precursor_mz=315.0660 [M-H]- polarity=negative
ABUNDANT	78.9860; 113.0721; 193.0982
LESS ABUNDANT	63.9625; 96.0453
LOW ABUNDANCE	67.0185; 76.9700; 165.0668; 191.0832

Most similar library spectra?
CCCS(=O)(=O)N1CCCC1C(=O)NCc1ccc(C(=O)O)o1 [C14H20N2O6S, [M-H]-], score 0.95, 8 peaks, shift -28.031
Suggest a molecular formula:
C12H16N2O6S
How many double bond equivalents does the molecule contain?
6
Output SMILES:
CS(=O)(=O)N1CCCC1C(=O)NCc1ccc(C(=O)O)o1
MS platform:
Bruker timsTOF Pro 2
Collision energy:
40 eV
CCS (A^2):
167.9
